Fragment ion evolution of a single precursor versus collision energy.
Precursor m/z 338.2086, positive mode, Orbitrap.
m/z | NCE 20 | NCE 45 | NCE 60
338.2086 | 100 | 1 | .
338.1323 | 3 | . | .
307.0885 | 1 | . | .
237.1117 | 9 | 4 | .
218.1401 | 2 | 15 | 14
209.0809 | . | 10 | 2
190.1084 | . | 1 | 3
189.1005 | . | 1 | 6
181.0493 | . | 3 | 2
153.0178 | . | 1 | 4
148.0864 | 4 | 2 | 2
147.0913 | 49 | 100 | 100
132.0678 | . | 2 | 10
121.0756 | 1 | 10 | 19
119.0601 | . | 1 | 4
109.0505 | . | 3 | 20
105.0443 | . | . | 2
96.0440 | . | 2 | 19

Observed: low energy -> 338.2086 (C18H24N7+) base peak; high energy -> 147.0913 (C9H11N2+) base peak.
{"adduct": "[M+H]+", "fragments": "218.1401 C11H16N5+, 147.0913 C9H11N2+, 132.0678 C8H8N2+, 121.0756 C7H9N2+", "formula": "C18H23N7", "smiles": "CCCc1c(C)nc2ncnn2c1N1CCN(c2ccccn2)CC1", "name": "1-{5-METHYL-6-PROPYL-[1,2,4]TRIAZOLO[1,5-A]PYRIMIDIN-7-YL}-4-(PYRIDIN-2-YL)PIPERAZINE"}
